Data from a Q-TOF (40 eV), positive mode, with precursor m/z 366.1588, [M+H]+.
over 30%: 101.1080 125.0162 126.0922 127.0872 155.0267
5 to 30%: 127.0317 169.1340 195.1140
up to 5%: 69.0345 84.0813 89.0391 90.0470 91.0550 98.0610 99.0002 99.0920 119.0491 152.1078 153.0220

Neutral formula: C18H24ClN3O3
What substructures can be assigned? amide, methoxy, urea, benzene ring, aryl chloride
2D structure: COc1ccc(Cl)cc1CNC(=O)N1CCCN(C(=O)C2CC2)CC1
